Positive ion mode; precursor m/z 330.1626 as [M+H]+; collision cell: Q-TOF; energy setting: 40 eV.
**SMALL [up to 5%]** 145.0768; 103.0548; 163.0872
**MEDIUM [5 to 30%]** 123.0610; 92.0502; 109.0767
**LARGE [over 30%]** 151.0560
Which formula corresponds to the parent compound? C18H20FN3O2
Groups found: amide; benzene ring; pyridine; aryl fluoride
What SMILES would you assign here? Cc1cc(C(=O)NCCC(=O)NCc2ccccn2)cc(C)c1F
